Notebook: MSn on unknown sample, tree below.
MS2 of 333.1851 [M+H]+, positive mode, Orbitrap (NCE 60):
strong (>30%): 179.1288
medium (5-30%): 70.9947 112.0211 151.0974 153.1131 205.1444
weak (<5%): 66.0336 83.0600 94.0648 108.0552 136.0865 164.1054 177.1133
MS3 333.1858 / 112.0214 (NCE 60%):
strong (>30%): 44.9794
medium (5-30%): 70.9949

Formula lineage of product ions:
C16H25N6S+, minus C11H19N5 gives C5H6NS+
Best-fit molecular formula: C16H24N6S. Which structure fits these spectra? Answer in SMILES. CCNc1cc(C)nc(N2CCN(Cc3csc(C)n3)CC2)n1.
